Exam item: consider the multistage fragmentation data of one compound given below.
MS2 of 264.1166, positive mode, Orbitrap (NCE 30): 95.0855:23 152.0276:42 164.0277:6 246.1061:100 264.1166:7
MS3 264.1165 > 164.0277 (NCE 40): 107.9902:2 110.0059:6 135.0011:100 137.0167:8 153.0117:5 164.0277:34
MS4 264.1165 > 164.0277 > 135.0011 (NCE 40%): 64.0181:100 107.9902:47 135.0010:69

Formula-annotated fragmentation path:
C13H18N3OS+ -(C6H12O)-> C7H6N3S+ -(CH3N)-> C6H3N2S+
1. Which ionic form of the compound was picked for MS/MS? [M+H]+
2. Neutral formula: C13H17N3OS
3. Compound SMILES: OC1(CNc2ncnc3sccc23)CCCCC1
